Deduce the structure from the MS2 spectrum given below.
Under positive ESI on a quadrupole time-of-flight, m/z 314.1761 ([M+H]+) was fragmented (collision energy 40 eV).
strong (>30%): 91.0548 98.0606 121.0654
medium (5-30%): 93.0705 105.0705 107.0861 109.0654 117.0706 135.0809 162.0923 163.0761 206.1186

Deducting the [M+H]+ adduct from the precursor gives 314.1761 - 1.0073 = 313.1688 Da.
Neutral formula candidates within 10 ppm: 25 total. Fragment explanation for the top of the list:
C16H24FNO4 -0.4 ppm, 100%
C19H23NO3 +3.3 ppm, 100%
C13H24N5O2P +6.6 ppm, 100%
C16H27NO3S -7.5 ppm, 100%
Result: C19H23NO3 (+3.3 ppm, RDBE 9). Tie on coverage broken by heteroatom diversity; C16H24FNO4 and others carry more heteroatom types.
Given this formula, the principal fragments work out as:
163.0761 C10H11O2+, loss of C9H13NO
162.0923 C10H12NO+, loss of C9H12O2
135.0809 C9H11O+, loss of C10H13NO2
121.0654 C8H9O+, loss of C11H15NO2
117.0706 C9H9+, loss of C10H15NO3
107.0861 C8H11+, loss of C11H13NO3
98.0606 C5H8NO+, loss of C14H16O2
93.0705 C7H9+, loss of C12H15NO3
91.0548 C7H7+, loss of C12H17NO3
Give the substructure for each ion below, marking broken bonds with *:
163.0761 *C(=O)CCOc1cccc(C)c1
98.0606 *CCNC(=O)CC*
Output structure Cc1ccc(OCCNC(=O)CCOc2cccc(C)c2)cc1, formula C19H23NO3.
